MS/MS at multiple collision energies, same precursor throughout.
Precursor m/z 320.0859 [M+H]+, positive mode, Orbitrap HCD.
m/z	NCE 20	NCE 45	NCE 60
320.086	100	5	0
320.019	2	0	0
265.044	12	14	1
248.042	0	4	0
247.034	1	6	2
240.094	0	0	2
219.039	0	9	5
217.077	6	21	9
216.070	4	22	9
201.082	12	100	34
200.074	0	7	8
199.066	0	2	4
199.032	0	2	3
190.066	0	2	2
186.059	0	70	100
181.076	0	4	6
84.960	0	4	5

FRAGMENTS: 265.044 C12H10FN2O2S+, 201.082 C12H10FN2+
FORMULA: C15H14FN3O2S
NAME: 3-ETHYL-4-(4-FLUORO-3-METHYLPHENYL)-4H-PYRIDO[2,3-E][1,2,4]THIADIAZINE 1,1-DIOXIDE
SMILES: CCC1=NS(=O)(=O)c2cccnc2N1c1ccc(F)c(C)c1
